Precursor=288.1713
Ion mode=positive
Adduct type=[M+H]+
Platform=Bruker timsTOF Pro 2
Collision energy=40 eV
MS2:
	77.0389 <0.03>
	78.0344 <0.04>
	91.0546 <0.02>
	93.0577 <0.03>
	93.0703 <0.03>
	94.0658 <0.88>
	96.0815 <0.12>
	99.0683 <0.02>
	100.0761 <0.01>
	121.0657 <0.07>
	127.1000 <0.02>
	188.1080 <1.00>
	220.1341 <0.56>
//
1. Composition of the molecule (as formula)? C16H21N3O2
2. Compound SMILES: COC1CC(c2ncc[nH]2)N(CCOc2ccccc2)C1
